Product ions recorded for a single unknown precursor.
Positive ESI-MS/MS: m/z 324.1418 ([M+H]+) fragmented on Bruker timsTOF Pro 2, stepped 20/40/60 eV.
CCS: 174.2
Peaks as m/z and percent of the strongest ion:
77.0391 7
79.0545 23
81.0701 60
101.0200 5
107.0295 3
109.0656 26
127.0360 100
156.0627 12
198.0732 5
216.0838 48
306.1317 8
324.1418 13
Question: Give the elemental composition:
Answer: C17H19F2NO3
Question: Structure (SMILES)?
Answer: O=C(O)CCN(Cc1ccc(F)c(F)c1)C(=O)C1CC1C1CC1
